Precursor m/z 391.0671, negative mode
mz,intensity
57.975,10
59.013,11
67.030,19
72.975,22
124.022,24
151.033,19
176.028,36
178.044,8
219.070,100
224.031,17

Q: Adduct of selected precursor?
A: [M+Cl]-
Q: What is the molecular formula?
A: C14H20N4O3S2
Q: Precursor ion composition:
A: C14H20ClN4O3S2-
Q: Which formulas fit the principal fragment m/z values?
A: 178.044 C8H8N3S-; 176.028 C8H6N3S-; 72.975 C2HOS-; 59.013 C2H3O2-; 57.975 CNS-
Q: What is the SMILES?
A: Cc1sc2nc(SCC(=O)NCCOCCO)nc(N)c2c1C
Q: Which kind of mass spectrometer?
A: Orbitrap ID-X
Q: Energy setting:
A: NCE 60
